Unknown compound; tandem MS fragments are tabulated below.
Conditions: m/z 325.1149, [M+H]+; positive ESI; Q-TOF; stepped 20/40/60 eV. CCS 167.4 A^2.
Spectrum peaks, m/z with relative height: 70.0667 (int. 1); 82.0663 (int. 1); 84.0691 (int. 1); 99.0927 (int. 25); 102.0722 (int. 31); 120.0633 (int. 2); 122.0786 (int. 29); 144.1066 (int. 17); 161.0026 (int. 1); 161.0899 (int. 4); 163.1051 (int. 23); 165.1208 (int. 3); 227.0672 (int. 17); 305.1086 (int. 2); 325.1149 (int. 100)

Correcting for [M+H]+, the parent compound comes out at 325.1149 - 1.0073 = 324.1076 Da.
Taking C11H18F2N4O3S from the 61 candidates at 10 ppm (+2.6 ppm error, RDBE 4).
Proposed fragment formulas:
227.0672 C7H13F2N2O2S+, loss of C4H6N2O
163.1051 C7H13F2N2+, loss of C4H6N2O3S
161.0899 C7H11F2N2+, loss of C4H8N2O3S
144.1066 C7H13FN2+, loss of C4H6FN2O3S
122.0786 C5H10F2N+, loss of C6H9N3O3S
102.0722 C5H9FN+, loss of C6H10FN3O3S
99.0927 C5H11N2+, loss of C6H8F2N2O3S
Cleaved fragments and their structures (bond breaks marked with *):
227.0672 *S(=O)(=O)N1CCN(CC(C)(F)F)CC1
163.1051 *N1CCN(CC(C)(F)F)CC1
161.0899 *N1CCN(CC(C)(F)F)CC1
99.0927 *CN1CCN(*)CC1
The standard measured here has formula C11H18F2N4O3S and structure Cc1onc(N)c1S(=O)(=O)N1CCN(CC(C)(F)F)CC1.
